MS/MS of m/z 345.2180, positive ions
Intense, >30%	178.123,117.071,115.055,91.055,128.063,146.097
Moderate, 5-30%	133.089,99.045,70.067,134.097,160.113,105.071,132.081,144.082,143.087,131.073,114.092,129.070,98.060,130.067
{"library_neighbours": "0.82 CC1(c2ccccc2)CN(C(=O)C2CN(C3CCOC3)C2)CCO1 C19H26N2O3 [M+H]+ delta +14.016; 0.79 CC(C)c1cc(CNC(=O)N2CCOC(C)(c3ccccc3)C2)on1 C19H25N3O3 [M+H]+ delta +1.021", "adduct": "[M+H]+", "formula": "C20H28N2O3", "fragments": "178.123 C11H16NO+; 146.097 C10H12N+; 133.089 C9H11N+; 128.063 C10H8+; 117.071 C9H9+; 115.055 C9H7+; 99.045 C5H7O2+; 91.055 C7H7+", "groups": "amide, tertiary amine, benzene ring, morpholine", "smiles": "CC1(c2ccccc2)CN(C(=O)C2CN(C3CCOCC3)C2)CCO1", "instrument": "Bruker timsTOF Pro 2", "collision_energy": "60 eV", "ccs": "183.0"}
